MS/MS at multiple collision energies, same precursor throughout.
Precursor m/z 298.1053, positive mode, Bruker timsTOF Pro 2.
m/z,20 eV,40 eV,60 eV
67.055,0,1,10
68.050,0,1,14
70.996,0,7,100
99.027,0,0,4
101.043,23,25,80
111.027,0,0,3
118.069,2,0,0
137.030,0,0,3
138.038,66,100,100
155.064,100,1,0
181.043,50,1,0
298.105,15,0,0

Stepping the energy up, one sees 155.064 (C7H11N2S+) lose its lead to 138.038 (C7H8NS+).
Q: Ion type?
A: [M+H]+
Q: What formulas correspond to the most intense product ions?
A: 181.043 C8H9N2OS+; 155.064 C7H11N2S+; 138.038 C7H8NS+; 101.043 C5H9S+; 70.996 C3H3S+; 68.050 C4H6N+
Q: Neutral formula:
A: C13H19N3OS2
Q: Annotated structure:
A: O=C(NCc1csc(C2CC2)n1)NC1CCCSC1
